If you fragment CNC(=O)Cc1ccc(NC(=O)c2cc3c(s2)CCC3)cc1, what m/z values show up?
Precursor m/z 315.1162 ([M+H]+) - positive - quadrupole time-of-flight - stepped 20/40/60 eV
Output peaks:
77.0395	3	C6H5+
79.0548	6	C6H7+
97.0110	2	C5H5S+
106.0656	2	C7H8N+
123.0268	7	C7H7S+
125.0425	3	C7H9S+
151.0221	100	C8H7OS+
256.0797	18	C15H14NOS+
284.0744	43	C16H14NO2S+
315.1171	23	C17H19N2O2S+
